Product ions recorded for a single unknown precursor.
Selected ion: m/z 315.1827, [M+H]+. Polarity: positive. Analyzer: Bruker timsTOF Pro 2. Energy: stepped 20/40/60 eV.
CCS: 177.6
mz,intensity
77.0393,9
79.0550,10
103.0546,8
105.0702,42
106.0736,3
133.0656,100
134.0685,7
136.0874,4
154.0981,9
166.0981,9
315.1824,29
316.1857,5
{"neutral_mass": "314.1743", "precursor_ion": "C17H23N4O2+", "fragments": "166.0981 C8H12N3O+, 154.0981 C7H12N3O+, 133.0656 C9H9O+, 105.0702 C8H9+, 77.0393 C6H5+", "diagnostic_ions": "77.0393 = phenyl", "formula": "C17H22N4O2", "rdbe": "9", "groups": "amide, benzene ring", "name": "2,4-dimethyl-N-{[(2S,3S)-2-(5-methyl-4H-1,2,4-triazol-3-yl)oxolan-3-yl]methyl}benzamide", "smiles": "Cc1ccc(C(=O)NCC2CCOC2c2nnc(C)[nH]2)c(C)c1"}
